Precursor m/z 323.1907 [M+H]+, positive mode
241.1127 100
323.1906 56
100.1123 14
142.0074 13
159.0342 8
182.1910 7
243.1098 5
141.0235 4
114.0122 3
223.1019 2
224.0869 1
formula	C16H26N4OS
fragments	241.1127 C10H17N4OS+, 182.1910 C12H24N+, 159.0342 C4H7N4OS+, 142.0074 C4H4N3OS+, 100.1123 C6H14N+
smiles	O=C(CSc1nnc[nH]1)N(C1CCCCC1)C1CCCCC1
name	N,N-dicyclohexyl-2-(4H-1,2,4-triazol-3-ylsulfanyl)acetamide
instrument	Bruker timsTOF Pro 2
collision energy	20 eV
ccs	180.9
